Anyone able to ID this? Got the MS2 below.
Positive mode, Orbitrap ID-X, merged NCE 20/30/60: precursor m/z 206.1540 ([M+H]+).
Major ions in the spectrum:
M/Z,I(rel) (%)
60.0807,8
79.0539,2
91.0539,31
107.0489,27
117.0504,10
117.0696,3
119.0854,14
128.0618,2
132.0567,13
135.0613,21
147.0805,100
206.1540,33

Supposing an [M+H]+ ion, M works out to 206.1540 - 1.0073 = 205.1467 Da.
Single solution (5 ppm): C13H19NO, +0.3 ppm, RDBE 5.
Main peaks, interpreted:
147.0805 C10H11O+, loss of C3H9N
132.0567 C9H8O+, loss of C4H12N
119.0854 C9H11+, loss of C4H9NO
117.0696 C9H9+, loss of C4H11NO
107.0489 C7H7O+, loss of C6H13N
91.0539 C7H7+, loss of C6H13NO; benzyl/tropylium
60.0807 C3H10N+, loss of C10H10O
Rough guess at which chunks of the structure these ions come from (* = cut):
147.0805 *C1CCc2c(O)cccc2C1
132.0567 *CCc1c(O)cccc1C*
60.0807 *NCCC
The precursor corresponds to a C13H19NO species with structure CCCNC1CCc2c(O)cccc2C1.
